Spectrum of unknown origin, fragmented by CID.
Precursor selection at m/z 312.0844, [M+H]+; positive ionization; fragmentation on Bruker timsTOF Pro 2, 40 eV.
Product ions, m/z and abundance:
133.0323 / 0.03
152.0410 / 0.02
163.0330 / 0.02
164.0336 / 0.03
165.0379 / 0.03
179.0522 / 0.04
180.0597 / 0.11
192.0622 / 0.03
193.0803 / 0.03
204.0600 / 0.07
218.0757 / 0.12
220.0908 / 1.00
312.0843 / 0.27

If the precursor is [M+H]+, then M = 312.0844 - 1.0073 = 311.0771 Da.
Mass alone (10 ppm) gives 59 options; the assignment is C13H17N3O2S2, error +2.9 ppm, RDBE 7.
Can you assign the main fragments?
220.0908 C11H14N3S+, loss of C2H4O2S
218.0757 C11H12N3S+, loss of C2H6O2S
204.0600 C10H10N3S+, loss of C3H8O2S
180.0597 C8H10N3S+, loss of C5H8O2S
133.0323 C5H9O2S+, loss of C8H9N3S
Matched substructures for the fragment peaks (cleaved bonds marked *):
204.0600 *C(*)CNc1ncnc2sc(CC)cc12
180.0597 *Nc1ncnc2sc(CC)cc12
133.0323 *CC1CCS(=O)(=O)C1
The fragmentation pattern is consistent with c1c(CC)sc2ncnc(NCC3CCS(=O)(=O)C3)c12, formula C13H17N3O2S2.
